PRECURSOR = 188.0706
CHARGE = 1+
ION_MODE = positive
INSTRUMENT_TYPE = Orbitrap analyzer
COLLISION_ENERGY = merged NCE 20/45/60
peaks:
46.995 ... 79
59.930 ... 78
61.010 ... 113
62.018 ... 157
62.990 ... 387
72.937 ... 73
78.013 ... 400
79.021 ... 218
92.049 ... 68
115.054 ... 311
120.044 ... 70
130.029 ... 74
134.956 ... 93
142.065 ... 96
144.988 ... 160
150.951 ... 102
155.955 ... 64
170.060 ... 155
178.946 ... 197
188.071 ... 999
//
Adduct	[M+H-H2O]+
Formula	C11H11NO3
Fragments	170.060 C11H8NO+, 142.065 C10H8N+, 130.029 C8H4NO+, 120.044 C7H6NO+, 92.049 C6H6N+
Smiles	O=C(O)C1(C(=O)Nc2ccccc2)CC1
